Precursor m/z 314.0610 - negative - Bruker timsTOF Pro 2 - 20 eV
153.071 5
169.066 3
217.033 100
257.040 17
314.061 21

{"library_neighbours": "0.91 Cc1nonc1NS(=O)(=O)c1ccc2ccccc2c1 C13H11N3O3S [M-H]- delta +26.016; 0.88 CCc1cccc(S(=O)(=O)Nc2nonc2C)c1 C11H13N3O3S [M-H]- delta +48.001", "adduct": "[M-H]-", "candidate_formulas": "C15H13N3O3S (+1.6 ppm), C12H17ClF3NOS (+3.6 ppm), C11H17F3NO2PS (+4.1 ppm), C7H12ClF2N7O3 (+7.8 ppm), C9H18ClN3O5S (+8.6 ppm); 62 CHNOPSFCl formulas within 10 ppm", "formula": "C15H13N3O3S", "fragments": "217.033 C12H9O2S-; 153.071 C12H9-", "smiles": "Cc1nc(NS(=O)(=O)c2ccc(-c3ccccc3)cc2)no1"}
